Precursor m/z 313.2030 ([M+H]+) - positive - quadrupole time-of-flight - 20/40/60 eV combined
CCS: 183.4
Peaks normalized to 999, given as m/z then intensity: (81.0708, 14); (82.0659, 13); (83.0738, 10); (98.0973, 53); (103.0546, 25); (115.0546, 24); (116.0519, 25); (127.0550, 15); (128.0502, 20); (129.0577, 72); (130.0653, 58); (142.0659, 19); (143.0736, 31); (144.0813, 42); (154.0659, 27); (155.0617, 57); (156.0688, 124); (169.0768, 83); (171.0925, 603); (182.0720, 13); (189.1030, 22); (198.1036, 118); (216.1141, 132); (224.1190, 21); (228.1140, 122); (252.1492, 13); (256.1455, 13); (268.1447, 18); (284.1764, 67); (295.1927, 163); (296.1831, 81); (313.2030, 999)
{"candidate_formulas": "C10H26ClFN8 (+1.4 ppm), C18H24N4O (+2.3 ppm), C14H29FO6 (+2.9 ppm), C8H22F2N10O (+3.6 ppm), C15H30F2O2S (+7.3 ppm); 20 CHNOPSFCl formulas within 10 ppm", "formula": "C18H24N4O", "neutral_losses": "H2O (water) to 295.1927", "smiles": "CN(C)c1cc(C(=O)NC2CCNC2(C)C)nc2ccccc12"}
